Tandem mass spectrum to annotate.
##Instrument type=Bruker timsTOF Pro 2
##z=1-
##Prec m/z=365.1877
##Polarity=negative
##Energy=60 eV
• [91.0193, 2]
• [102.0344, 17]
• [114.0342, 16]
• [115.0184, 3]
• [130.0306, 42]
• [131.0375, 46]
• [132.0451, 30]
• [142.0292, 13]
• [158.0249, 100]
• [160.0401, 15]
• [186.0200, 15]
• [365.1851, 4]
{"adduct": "[M-H]-", "formula": "C22H26N2O3", "groups": "amide, pyridine, pyrrolidine, furan", "smiles": "O=C(c1ccc(-c2ccco2)[nH]c1=O)N1CCCC1CC1CC2CCC1C2"}
